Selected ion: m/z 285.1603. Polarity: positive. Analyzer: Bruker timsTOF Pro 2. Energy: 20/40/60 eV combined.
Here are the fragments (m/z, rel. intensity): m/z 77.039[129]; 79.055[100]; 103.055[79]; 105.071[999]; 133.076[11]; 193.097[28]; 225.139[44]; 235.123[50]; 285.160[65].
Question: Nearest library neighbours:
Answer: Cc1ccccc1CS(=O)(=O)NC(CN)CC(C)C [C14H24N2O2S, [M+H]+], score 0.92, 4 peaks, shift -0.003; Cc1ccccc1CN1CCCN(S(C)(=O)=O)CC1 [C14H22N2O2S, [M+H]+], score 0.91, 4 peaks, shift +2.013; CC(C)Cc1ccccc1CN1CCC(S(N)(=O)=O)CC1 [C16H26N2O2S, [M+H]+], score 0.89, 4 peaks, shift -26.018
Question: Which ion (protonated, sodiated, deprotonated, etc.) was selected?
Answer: [M+H]+
Question: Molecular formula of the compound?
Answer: C17H20N2O2
Question: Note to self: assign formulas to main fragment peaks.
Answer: 105.071 C8H9+, 79.055 C6H7+, 77.039 C6H5+
Question: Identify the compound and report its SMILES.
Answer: COCC(=O)Nc1ccccc1NCc1ccccc1C
